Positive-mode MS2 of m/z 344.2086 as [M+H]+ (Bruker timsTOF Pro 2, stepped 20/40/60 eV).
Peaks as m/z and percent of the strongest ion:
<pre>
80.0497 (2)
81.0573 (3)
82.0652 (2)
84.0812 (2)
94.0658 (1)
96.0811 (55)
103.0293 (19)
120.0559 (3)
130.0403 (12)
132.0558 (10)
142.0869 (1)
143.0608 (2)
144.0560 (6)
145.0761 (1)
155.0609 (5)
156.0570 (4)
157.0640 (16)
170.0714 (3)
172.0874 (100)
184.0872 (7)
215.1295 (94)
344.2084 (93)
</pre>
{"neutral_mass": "343.2008", "precursor_ion": "C18H26N5O2+", "fragments": "215.1295 C12H15N4+; 184.0872 C11H10N3+; 172.0874 C10H10N3+; 144.0560 C8H6N3+; 132.0558 C7H6N3+; 130.0403 C7H4N3+; 103.0293 C6H3N2+; 96.0811 C6H10N+", "formula": "C18H25N5O2", "rdbe": "9", "groups": "amide; tertiary amine; aniline nitrogen; nitrile; pyridine; morpholine; pyrrolidine", "smiles": "N#Cc1ccc(NCC2CCN(CCC(=O)N3CCOCC3)C2)nc1"}
